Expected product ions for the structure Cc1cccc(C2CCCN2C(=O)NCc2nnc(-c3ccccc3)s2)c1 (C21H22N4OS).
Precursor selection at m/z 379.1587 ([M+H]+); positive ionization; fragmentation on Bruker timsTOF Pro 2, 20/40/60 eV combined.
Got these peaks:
145.1016/999 (C11H13+) | 162.1284/824 (C11H16N+) | 192.0595/774 (C9H10N3S+) | 121.0110/707 | 175.0331/700 (C9H7N2S+) | 119.0496/548 | 218.0388/415 (C10H8N3OS+) | 105.0702/322 (C8H9+) | 163.0329/294 (C8H7N2S+) | 188.1076/276 (C12H14NO+) | 379.1595/227 (C21H23N4OS+) | 130.0779/227 (C10H10+) | 91.0545/184 (C7H7+) | 117.0703/137 (C9H9+) | 103.0546/85 (C8H7+) | 143.0857/68 (C11H11+)
CCS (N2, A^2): 195.2
